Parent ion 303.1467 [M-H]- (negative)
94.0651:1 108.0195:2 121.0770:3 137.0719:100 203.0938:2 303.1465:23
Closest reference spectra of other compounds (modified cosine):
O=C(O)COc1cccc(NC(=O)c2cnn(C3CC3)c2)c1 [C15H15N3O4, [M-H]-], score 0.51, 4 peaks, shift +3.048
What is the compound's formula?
C15H20N4O3
Give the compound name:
2-[3-(1,5-dimethyl-1H-pyrrole-2-amido)-1H-pyrazol-1-yl]pentanoic acid
Please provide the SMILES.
CCCC(C(=O)O)n1ccc(NC(=O)c2ccc(C)n2C)n1
Which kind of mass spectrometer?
Bruker timsTOF Pro 2
Which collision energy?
20/40/60 eV combined
Collision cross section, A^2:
183.6
